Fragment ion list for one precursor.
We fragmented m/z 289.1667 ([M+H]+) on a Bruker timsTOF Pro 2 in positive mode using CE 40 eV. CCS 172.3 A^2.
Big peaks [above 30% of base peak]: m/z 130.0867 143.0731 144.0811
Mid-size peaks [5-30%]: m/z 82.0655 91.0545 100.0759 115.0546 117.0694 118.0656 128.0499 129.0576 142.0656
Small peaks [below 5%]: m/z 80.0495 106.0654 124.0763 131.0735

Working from [M+H]+: M = 289.1667 - 1.0073 = 288.1594 Da.
Neutral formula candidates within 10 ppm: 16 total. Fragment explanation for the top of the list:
C12H21FN4O3 -1.2 ppm, 46%
C15H20N4O2 +2.8 ppm, 98%
C8H17FN10O +8.1 ppm, 89%
The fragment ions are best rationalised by C15H20N4O2 (delta +2.8 ppm, RDBE 8).
Can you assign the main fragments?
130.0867 C6H12NO2+, loss of C9H9N3
100.0759 C5H10NO+, loss of C10H11N3O
91.0545 C7H7+, loss of C8H14N4O2
82.0655 C5H8N+, loss of C10H13N3O2
80.0495 C5H6N+, loss of C10H15N3O2
Likely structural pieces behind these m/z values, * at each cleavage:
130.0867 *CN1CC(O)CC1CO
91.0545 *c1ccccc1C
Compound: c1(CN2CC(O)CC2CO)cn(-c2ccccc2C)nn1; Formula: C15H20N4O2
Any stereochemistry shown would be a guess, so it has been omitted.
